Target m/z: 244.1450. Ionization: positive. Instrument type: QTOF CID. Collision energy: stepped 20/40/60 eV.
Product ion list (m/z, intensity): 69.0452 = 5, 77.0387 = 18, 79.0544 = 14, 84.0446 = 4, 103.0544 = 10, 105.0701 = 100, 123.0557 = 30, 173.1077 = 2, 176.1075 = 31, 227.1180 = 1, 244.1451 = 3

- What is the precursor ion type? [M+H]+
- Formula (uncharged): C14H17N3O
- Putative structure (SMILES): Cc1cccc(CNC(=O)CCn2cccn2)c1
